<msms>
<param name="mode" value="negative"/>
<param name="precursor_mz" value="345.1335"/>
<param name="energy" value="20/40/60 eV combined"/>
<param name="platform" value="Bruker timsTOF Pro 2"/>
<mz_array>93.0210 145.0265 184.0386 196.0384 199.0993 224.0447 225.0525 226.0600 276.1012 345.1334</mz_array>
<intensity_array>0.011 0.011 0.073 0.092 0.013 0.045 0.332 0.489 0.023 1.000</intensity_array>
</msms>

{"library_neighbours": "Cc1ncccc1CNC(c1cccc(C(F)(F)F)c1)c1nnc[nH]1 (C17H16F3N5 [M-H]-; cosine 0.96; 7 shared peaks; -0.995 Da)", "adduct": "[M-H]-", "formula": "C18H17F3N4", "fragments": "226.0600 C10H7F3N3-; 224.0447 C10H5F3N3-; 184.0386 C9H5F3N-", "smiles": "Cc1ccccc1CNC(c1cccc(C(F)(F)F)c1)c1nnc[nH]1"}
